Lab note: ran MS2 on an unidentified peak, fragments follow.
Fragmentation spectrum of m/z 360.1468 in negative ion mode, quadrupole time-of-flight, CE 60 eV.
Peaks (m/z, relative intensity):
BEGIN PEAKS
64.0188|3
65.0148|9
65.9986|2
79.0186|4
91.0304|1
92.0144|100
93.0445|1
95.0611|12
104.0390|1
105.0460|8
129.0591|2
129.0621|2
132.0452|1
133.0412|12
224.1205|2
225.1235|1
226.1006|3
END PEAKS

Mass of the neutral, [M-H]- basis: 360.1468 + 1.0073 = 361.1541 Da
Mass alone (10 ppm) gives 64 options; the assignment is C20H19N5O2, error +0.6 ppm, RDBE 14.
Top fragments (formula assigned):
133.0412 C7H5N2O-, loss of C13H13N3O
105.0460 C6H5N2-, loss of C14H13N3O2
95.0611 C5H7N2-, loss of C15H11N3O2
65.0148 C3HN2-, loss of C17H17N3O2
64.0188 C4H2N-, loss of C16H16N4O2
Fragment-to-structure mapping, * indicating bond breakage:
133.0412 *c1cc(-c2ccco2)[nH]n1
95.0611 *n1cnc(C)c1C
65.0148 *c1cc(*)[nH]n1
In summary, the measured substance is Cc1ncn(Cc2cccc(NC(=O)c3cc(-c4ccco4)[nH]n3)c2)c1C, of composition C20H19N5O2.
